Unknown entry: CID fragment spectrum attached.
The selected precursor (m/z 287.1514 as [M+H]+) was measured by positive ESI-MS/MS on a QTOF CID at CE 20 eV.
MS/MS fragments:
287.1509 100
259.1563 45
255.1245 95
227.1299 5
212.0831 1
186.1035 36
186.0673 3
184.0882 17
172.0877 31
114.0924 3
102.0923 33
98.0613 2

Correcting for [M+H]+, the parent compound comes out at 287.1514 - 1.0073 = 286.1441 Da.
Considering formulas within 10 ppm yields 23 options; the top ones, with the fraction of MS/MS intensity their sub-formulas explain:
C12H19FN4O3 0.0 ppm, 75%
C13H23N2O3P -1.8 ppm, 100%
C14H23ClN2O2 -2.4 ppm, 100%
C15H18N4O2 +4.0 ppm, 100%
C8H15FN10O +9.4 ppm, 100%
Equal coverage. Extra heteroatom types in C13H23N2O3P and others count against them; C15H18N4O2 stands (+4.0 ppm, RDBE 9).
Explaining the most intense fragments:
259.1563 C14H19N4O+, loss of carbon monoxide (CO)
255.1245 C14H15N4O+, loss of methanol (CH4O)
186.1035 C11H12N3+, loss of C4H7NO2
172.0877 C10H10N3+, loss of C5H9NO2
102.0923 C5H12NO+, loss of C10H7N3O
Matched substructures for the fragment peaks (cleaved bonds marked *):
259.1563 *CN(CCN(*)CCOC)c1cnc2ccccc2n1
255.1245 *CCN1CCN(c2cnc3ccccc3n2)CC1=O
186.1035 *CCN(C*)c1cnc2ccccc2n1
102.0923 *CCN(*)CCOC
So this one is 1-(2-methoxyethyl)-4-(quinoxalin-2-yl)piperazin-2-one, C15H18N4O2, with SMILES COCCN1CCN(c2cnc3ccccc3n2)CC1=O.
